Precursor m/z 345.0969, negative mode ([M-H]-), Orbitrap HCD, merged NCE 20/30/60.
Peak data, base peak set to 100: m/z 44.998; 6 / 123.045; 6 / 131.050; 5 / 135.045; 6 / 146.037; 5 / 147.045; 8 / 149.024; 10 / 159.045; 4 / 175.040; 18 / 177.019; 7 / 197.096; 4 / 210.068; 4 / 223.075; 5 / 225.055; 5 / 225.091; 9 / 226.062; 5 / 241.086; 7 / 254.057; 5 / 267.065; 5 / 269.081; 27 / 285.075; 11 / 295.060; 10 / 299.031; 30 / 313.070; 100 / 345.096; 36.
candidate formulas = C18H18O7 (-3.1 ppm), C13H20FN4O2PS (+3.8 ppm), C12H22ClF2N2O3P (+4.9 ppm); 48 CHNOPSFCl formulas within 5 ppm
formula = C18H18O7
fragments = 313.070 C17H13O6-; 295.060 C17H11O5-; 285.075 C16H13O5-; 269.081 C16H13O4-; 225.091 C15H13O2-; 177.019 C9H5O4-; 149.024 C8H5O3-; 147.045 C9H7O2-
smiles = COCc1c(O)cc(C)cc1Oc1c(C)c2c(c(O)c1O)C(=O)OC2
